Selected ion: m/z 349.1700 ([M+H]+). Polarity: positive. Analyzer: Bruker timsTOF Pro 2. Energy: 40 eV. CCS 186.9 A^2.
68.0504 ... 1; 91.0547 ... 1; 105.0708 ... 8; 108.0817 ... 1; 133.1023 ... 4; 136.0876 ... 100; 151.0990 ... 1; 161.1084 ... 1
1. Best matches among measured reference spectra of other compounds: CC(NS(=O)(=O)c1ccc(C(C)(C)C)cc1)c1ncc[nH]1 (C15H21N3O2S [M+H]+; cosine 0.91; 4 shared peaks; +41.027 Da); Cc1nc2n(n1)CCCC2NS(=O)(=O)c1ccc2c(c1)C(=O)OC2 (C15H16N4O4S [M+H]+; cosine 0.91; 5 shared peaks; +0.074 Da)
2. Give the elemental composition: C17H24N4O2S
3. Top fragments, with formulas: 136.0876 C7H10N3+; 133.1023 C10H13+; 105.0708 C8H9+
4. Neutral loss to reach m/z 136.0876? C10H15NO2S
5. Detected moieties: sulfonamide; benzene ring
6. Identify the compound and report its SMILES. CCc1ccc(S(=O)(=O)NC2CCCn3nc(C)nc32)cc1CC
